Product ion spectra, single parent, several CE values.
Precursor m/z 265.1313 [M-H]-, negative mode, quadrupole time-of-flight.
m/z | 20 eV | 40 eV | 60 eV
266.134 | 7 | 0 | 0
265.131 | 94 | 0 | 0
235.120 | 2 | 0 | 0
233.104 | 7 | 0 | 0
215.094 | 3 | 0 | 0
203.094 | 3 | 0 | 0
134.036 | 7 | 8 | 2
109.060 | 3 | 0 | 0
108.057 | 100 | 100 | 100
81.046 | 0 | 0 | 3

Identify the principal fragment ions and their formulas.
108.057 C5H6N3-
What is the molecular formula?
C12H18N4O3
Predicted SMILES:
COC1CC(CO)N(C(=O)Nc2ccnnc2C)C1
What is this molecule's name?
(2S,4S)-2-(hydroxymethyl)-4-methoxy-N-(3-methylpyridazin-4-yl)pyrrolidine-1-carboxamide
